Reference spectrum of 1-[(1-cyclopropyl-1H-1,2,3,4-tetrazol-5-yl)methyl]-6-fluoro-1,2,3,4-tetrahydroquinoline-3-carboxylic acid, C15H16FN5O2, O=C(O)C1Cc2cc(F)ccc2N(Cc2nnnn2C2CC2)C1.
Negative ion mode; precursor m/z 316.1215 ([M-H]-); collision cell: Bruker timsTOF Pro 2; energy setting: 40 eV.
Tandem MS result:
strong (>30%): 81.0466
medium (5-30%): 134.0412 146.0410 160.0582 229.1120
weak (<5%): 160.0547 162.0701 214.0893
